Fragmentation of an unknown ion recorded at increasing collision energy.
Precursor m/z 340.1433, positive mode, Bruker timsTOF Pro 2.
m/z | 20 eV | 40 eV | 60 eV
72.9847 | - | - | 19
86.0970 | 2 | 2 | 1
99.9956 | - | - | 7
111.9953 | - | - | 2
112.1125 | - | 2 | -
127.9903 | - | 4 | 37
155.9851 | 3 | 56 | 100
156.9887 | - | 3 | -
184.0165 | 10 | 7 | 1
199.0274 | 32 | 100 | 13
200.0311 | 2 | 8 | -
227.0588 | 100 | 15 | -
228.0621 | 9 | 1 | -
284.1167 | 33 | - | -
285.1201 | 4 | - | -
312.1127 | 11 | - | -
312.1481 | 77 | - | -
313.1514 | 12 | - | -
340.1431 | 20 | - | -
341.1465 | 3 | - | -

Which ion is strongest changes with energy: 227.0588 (C10H12ClN2O2+) at the low end, 155.9851 (C6H3ClNO2+) at the high end.
- By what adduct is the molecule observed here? [M+H]+
- State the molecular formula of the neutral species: C16H22ClN3O3
- Putative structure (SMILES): CCOc1ncc(C(=O)N2CCNC(=O)C2CC(C)C)cc1Cl
